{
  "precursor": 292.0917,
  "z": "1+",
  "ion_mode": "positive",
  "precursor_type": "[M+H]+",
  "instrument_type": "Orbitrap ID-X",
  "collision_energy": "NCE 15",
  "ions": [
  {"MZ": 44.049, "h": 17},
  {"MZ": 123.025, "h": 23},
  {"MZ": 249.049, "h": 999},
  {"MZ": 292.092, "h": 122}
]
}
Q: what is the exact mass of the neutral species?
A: 291.0842
Q: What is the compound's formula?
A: C14H14FN3OS
Q: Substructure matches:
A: amide; tertiary amine; benzene ring; thiazole; aryl fluoride
Q: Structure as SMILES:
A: CN1CCc2nc(NC(=O)c3cccc(F)c3)sc2C1
Q: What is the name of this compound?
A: 3-FLUORO-N-{5-METHYL-4H,5H,6H,7H-[1,3]THIAZOLO[5,4-C]PYRIDIN-2-YL}BENZAMIDE
